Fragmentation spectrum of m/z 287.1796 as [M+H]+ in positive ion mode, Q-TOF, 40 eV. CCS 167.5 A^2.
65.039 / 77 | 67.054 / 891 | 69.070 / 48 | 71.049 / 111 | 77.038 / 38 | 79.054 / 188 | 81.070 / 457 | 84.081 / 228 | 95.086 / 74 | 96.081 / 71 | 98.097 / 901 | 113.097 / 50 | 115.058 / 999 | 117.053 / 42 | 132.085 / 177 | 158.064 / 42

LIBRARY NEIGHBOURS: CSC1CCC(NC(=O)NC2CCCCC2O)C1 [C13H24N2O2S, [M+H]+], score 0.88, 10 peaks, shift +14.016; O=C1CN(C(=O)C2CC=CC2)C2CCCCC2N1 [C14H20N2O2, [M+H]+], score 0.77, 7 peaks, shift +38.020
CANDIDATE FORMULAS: C14H26N2O2S (+2.9 ppm), C16H27ClO2 (+8.3 ppm), C7H23FN8OS (+8.3 ppm), C15H27O3P (+8.9 ppm); 13 CHNOPSFCl formulas within 10 ppm
FORMULA: C14H26N2O2S
FRAGMENTS: 115.058 C6H11S+, 98.097 C6H12N+, 84.081 C5H10N+, 81.070 C6H9+, 67.054 C5H7+
RDBE: 3
SMILES: COCCC1(CNC(=O)NC2CCCC2SC)CC1
